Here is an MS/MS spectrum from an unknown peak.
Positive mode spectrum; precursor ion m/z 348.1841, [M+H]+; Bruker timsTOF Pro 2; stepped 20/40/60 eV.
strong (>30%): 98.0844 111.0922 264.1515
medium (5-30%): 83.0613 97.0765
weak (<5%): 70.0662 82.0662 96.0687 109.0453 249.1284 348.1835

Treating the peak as [M+H]+ leaves a neutral of 348.1841 - 1.0073 = 347.1768 Da.
38 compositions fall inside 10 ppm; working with C17H22FN5O2 (+3.1 ppm; RDBE 9).
Working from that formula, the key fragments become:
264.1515 C14H19FN3O+, loss of C3H4N2O
111.0922 C6H11N2+, loss of C11H12FN3O2
98.0844 C5H10N2+, loss of C12H13FN3O2
97.0765 C5H9N2+, loss of C12H14FN3O2
83.0613 C4H7N2+, loss of C13H16FN3O2
82.0662 C5H8N+, loss of C12H15FN4O2
Substructure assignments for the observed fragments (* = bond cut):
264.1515 *C1CN(CC(=O)NCc2ccccc2F)CCN1C
111.0922 *CN1CCN(C)C(*)C1
98.0844 *C1CN(*)CCN1C
97.0765 *C1CN(*)CCN1C
Pretty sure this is Cc1noc(C2CN(CC(=O)NCc3ccccc3F)CCN2C)n1 - formula checks out as C17H22FN5O2.
